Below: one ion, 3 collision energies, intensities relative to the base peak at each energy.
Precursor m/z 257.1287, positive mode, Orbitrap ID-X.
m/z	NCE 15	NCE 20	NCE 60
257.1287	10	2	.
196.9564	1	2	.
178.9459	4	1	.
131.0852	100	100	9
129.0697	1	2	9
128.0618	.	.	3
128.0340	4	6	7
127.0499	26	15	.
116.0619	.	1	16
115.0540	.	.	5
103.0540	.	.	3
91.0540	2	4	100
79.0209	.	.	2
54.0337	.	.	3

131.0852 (C10H11+) is most intense at low collision energy but is overtaken by 91.0540 (C7H7+) at high collision energy.
ADDUCT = [M+H]+
FRAGMENTS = 131.0852 C10H11+, 127.0499 C5H7N2O2+, 116.0619 C9H8+, 91.0540 C7H7+
FORMULA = C15H16N2O2
SMILES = Cc1nc(C(=O)NC2CC(c3ccccc3)C2)co1
